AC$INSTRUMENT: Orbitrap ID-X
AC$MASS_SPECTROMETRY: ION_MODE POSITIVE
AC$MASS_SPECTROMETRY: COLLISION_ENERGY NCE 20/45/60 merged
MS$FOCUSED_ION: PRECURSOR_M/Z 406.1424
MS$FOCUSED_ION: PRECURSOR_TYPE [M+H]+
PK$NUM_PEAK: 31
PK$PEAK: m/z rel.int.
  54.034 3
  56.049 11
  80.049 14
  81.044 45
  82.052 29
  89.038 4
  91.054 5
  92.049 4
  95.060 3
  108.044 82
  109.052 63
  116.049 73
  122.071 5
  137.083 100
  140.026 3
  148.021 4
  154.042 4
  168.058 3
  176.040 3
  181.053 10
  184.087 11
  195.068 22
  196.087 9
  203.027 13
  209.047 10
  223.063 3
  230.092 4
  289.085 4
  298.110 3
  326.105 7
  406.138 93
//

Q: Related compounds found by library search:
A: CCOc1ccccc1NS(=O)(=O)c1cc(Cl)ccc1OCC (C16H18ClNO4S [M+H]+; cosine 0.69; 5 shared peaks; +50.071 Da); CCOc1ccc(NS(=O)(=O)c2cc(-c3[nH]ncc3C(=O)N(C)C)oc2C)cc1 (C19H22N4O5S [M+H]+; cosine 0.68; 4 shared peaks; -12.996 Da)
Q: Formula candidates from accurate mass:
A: C15H27F3NO4PS (+0.2 ppm), C22H20ClN5O (-1.3 ppm), C14H22Cl2FN9 (-2.0 ppm), C19H20FN3O6 (+3.7 ppm), C15H24F5N3S2 (+4.8 ppm); 73 CHNOPSFCl formulas within 5 ppm
Q: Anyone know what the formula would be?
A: C22H20ClN5O
Q: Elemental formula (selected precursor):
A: C22H21ClN5O+
Q: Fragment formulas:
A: 209.047 C10H10ClN2O+; 195.068 C10H12ClN2+; 184.087 C11H10N3+; 116.049 C8H6N+; 82.052 C4H6N2+; 81.044 C4H5N2+; 80.049 C5H6N+; 56.049 C3H6N+
Q: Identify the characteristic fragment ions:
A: 91.054 = benzyl/tropylium
Q: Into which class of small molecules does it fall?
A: Diazinanes / Piperazines
Q: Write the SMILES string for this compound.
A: N#Cc1ccc(Cn2cncc2CN2CCN(c3cccc(Cl)c3)C(=O)C2)cc1
